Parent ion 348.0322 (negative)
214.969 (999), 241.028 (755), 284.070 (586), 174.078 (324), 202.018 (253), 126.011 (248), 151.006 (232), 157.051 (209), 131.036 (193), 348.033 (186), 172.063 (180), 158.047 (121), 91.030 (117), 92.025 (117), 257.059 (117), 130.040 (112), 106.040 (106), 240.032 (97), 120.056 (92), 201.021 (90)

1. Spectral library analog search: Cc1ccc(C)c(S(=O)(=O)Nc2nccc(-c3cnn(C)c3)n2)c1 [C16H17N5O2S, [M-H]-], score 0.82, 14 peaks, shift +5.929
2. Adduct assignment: [M-H]-
3. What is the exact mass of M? 349.0400
4. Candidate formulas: C12H14ClFN3O4P (+0.1 ppm), C14H12ClN5O2S (-1.6 ppm), C13H17FNO3PS2 (+6.7 ppm), C9H18Cl2FN5S2 (+8.6 ppm), C9H12ClN7O4S (+10.0 ppm); 118 CHNOPSFCl formulas within 10 ppm
5. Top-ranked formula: C14H12ClN5O2S
6. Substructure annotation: sulfonamide; benzene ring; pyrazole; pyrimidine; aryl chloride
7. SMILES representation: Cn1cc(-c2ccnc(NS(=O)(=O)c3ccc(Cl)cc3)n2)cn1
8. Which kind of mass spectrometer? Bruker timsTOF Pro 2
9. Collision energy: 40 eV
10. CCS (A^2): 176.5
